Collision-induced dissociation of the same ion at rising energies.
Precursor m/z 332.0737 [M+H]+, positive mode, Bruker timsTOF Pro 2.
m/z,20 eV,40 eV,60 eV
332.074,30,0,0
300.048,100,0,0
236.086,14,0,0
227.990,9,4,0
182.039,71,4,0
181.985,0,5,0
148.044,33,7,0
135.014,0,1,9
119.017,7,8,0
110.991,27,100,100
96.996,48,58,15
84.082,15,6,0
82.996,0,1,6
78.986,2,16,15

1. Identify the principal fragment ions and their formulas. 300.048 C11H14N3O3S2+; 182.039 C7H8N3OS+; 148.044 C5H10NO2S+; 78.986 CH3O2S+
2. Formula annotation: C12H17N3O4S2
3. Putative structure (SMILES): O=S(=O)(CC(CC)OC)NCc1noc(-c2cccs2)n1
4. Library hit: 2-methoxy-N-{[5-(thiophen-2-yl)-1,2,4-oxadiazol-3-yl]methyl}butane-1-sulfonamide
